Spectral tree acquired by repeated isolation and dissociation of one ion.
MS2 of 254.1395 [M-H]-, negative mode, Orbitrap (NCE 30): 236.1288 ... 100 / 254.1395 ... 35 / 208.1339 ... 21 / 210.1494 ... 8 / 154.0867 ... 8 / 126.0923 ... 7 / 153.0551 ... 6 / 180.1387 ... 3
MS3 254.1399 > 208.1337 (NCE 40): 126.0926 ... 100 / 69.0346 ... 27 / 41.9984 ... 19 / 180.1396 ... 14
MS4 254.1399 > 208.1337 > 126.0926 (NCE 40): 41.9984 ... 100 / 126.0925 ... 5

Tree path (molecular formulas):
C13H20NO4- -(CH2O2)-> C12H18NO2- -(C5H6O)-> C7H12NO-
Question: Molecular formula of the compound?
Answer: C13H21NO4
Question: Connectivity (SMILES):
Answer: O=C(O)C1CCCC(C(=O)NCC2(CO)CC2)C1
